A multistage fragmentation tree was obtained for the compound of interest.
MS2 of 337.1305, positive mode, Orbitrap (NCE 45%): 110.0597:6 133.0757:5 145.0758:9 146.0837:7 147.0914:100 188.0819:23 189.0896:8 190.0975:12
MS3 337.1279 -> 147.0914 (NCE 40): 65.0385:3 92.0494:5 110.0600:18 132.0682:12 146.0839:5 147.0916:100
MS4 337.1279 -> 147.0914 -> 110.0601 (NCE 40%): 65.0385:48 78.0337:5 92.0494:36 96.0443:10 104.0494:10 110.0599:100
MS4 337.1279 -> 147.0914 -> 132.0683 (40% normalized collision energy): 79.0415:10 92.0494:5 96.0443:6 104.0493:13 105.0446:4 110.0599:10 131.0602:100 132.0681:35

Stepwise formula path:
C18H17N4O3+ -(C9H6N2O3)-> C9H11N2+ -(CH3)-> C8H8N2+
Adduct: [M+H]+
Formula: C18H16N4O3
Smiles: Cc1ccn2c(C(=O)NN=Cc3ccc4c(c3)OCO4)c(C)nc2c1
